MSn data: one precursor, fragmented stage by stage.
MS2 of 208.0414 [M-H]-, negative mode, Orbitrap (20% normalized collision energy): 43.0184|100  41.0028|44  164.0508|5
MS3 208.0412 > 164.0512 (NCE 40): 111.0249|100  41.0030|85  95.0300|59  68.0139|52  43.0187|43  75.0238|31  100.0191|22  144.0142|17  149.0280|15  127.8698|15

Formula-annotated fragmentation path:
C10H7FNO3- -(CO2)-> C9H7FNO-
Question: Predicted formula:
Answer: C10H8FNO3
Question: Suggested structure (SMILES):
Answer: O=C(O)C1CC(c2cccc(F)c2)=NO1
